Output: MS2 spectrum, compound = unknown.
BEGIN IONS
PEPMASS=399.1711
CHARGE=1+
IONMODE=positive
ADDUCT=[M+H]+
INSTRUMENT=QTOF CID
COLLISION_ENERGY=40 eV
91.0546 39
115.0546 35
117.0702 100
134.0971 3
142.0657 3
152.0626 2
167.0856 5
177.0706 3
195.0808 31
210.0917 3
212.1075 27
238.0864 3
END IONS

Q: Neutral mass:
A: 398.1630
Q: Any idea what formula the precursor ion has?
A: C25H23N2O3+
Q: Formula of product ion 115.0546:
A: C9H7+
Q: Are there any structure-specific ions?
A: 91.0546 = benzyl/tropylium
Q: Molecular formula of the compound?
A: C25H22N2O3
Q: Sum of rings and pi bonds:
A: 16
Q: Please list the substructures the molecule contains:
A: amide, benzene ring
Q: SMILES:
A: O=C(NCC1Cc2ccccc21)C(=O)Nc1cccc(-c2ccc3c(c2)CCO3)c1
